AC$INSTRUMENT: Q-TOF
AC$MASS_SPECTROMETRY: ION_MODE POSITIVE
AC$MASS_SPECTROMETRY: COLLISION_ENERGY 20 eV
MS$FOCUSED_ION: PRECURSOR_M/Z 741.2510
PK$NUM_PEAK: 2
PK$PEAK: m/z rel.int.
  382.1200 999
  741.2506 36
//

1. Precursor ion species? [2M+Na]+
2. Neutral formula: C18H21N3O3S
3. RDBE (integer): 10
